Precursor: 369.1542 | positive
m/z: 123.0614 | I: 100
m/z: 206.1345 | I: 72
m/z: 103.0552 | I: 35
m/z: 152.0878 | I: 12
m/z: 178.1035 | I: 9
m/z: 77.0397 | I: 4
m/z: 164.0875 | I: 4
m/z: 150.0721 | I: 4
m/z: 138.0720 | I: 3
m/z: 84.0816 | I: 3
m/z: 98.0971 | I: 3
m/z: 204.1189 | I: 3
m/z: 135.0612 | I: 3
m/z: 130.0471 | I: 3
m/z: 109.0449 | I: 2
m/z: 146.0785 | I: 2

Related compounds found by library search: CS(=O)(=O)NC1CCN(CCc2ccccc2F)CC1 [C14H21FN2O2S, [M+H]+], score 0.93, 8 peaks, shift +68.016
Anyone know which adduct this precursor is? [M+H]+
Empirical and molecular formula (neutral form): C17H19F3N4O2
Which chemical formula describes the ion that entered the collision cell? C17H20F3N4O2+
Which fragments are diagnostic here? 109.0449 = fluorobenzyl, 84.0816 = tetrahydropyridinium (piperidine type)
Compute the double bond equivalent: 9
Suggested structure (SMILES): O=C(O)c1nnn(C2CCN(CCc3cccc(F)c3)CC2)c1C(F)F
Instrument: Bruker timsTOF Pro 2
Energy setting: 40 eV
CCS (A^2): 180.4
